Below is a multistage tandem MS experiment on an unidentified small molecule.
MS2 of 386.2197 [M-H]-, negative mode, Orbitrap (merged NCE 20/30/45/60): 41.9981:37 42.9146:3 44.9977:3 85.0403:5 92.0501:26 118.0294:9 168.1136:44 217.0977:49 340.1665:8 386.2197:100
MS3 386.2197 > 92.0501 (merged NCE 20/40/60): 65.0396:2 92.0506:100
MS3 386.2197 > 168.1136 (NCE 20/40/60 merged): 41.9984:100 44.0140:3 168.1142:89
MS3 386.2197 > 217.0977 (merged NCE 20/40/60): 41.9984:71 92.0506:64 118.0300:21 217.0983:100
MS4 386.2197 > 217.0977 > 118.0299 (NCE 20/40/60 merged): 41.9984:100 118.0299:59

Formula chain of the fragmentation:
C20H28N5O3- -(C14H22N4O3)-> C6H6N-
C20H28N5O3- -(C12H14N2O2)-> C8H14N3O-
C20H28N5O3- -(C8H15N3O)-> C12H13N2O2- -(C5H9NO)-> C7H4NO-
- Composition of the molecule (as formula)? C20H29N5O3
- Output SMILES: N1CCN(C2CCN(C(=O)Nc3cccc(C(=O)NC(C)(C)C)c3)CC2)C1=O
